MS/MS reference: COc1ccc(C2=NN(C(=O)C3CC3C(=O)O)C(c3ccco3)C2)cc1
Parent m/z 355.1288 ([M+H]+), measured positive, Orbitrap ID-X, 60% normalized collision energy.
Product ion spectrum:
peak_mz	rel. int.	annotation
65.038	79	C5H5+
95.049	52	C6H7O+
96.044	60	C5H6NO+
113.023	30	C5H5O3+
133.052	29	C8H7NO+
148.075	52	C9H10NO+
155.073	48
160.063	51	C9H8N2O+
175.086	54	C10H11N2O+
183.068	100	C12H9NO+
211.063	30	C13H9NO2+
226.086	48	C14H12NO2+
